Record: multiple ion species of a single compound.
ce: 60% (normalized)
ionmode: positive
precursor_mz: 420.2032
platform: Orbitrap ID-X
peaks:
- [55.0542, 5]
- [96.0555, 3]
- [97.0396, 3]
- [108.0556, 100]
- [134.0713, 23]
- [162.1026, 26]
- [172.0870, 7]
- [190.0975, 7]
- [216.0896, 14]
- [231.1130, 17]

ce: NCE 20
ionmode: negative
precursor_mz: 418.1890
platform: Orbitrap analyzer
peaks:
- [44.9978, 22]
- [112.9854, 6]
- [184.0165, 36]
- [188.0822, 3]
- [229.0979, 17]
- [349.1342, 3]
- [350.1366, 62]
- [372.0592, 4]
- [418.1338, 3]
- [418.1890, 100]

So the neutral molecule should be 419.1959 from 420.2032 as [M+H]+; 419.1963 from 418.1890 as [M-H]-.
{"formula": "C23H25N5O3", "fragments": "from the [M+H]+ precursor, 231.1130 C13H15N2O2+, 216.0896 C12H12N2O2+, 162.1026 C9H12N3+, 134.0713 C7H8N3+, 108.0556 C5H6N3+", "smiles": "c1ccc(NC(=O)C2CCN(c3cnccn3)CC2)nc1-c1cc(OC)cc(OC)c1"}
